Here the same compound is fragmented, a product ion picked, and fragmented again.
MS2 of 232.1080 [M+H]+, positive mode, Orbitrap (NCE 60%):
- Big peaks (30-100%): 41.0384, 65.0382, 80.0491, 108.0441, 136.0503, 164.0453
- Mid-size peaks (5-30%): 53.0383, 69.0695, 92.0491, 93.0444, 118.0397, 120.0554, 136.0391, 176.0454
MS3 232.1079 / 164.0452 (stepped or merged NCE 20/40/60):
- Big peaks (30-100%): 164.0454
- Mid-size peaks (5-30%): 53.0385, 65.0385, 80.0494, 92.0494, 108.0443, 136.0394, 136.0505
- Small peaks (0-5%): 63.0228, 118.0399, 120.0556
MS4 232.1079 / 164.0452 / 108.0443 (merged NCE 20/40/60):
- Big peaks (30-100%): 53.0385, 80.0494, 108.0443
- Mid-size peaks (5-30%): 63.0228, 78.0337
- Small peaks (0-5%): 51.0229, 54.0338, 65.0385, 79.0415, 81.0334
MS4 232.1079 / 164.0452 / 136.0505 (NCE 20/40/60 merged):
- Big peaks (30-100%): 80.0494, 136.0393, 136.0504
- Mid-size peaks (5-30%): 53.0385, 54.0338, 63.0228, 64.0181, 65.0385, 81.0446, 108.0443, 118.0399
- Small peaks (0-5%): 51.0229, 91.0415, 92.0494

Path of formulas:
C12H14N3O2+, minus C5H8 gives C7H6N3O2+, minus CN2O gives C6H6NO+
C12H14N3O2+, minus C5H8 gives C7H6N3O2+, minus CO gives C6H6N3O+
1. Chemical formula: C12H13N3O2
2. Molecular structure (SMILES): CC(C1CC1)n1ncc2cc(C(=O)O)cnc21
